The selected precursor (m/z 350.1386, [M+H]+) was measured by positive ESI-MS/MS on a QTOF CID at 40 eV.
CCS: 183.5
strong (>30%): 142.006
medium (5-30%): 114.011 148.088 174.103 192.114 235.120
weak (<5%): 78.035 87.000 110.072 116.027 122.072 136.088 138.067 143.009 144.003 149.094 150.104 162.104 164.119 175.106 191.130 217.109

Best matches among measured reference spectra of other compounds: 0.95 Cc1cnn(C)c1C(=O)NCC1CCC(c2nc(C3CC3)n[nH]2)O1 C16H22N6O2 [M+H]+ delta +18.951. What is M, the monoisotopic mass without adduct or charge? 349.1306. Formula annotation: C16H20ClN5O2. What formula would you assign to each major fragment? 235.120 C11H15N4O2+; 174.103 C10H12N3+; 142.006 C6H5ClNO+; 114.011 C5H5ClN+; 110.072 C5H8N3+. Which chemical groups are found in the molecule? amide, aryl chloride. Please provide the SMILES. n1[nH]c(C2CCC(CNC(=O)c3cc(Cl)cn3C)O2)nc1C1CC1.
